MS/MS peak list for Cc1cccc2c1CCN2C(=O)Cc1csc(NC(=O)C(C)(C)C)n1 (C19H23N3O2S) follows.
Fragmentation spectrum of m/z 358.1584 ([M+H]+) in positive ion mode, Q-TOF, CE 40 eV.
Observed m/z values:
134.0971:999 160.0766:714 197.0753:578 225.0708:137 113.0172:105 132.0815:85 141.0126:80 119.0733:48 117.0579:24
CCS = 195.1
